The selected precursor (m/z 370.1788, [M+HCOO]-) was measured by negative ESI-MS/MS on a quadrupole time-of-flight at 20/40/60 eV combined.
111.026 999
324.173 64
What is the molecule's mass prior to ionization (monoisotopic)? 325.1802. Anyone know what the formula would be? C16H24FN3O3. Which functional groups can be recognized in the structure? amide, urea, benzene ring, aryl fluoride. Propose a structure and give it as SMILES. CC(NC(N)=O)C(=O)NC(COc1ccccc1F)C(C)(C)C.
